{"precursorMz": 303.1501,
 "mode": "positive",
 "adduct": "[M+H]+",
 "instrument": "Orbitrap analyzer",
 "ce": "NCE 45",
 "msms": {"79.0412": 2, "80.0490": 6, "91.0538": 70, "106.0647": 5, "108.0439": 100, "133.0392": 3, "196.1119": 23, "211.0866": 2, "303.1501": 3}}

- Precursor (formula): C20H19N2O+
- Which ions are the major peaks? 196.1119 C14H14N+; 108.0439 C6H6NO+; 106.0647 C7H8N+; 91.0538 C7H7+; 80.0490 C5H6N+
- m/z 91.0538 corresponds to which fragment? C7H7+
- Which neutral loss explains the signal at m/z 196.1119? C6H5NO
- What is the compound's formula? C20H18N2O
- Number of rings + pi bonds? 13
- SMILES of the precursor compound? O=C(c1cccnc1)N(Cc1ccccc1)Cc1ccccc1
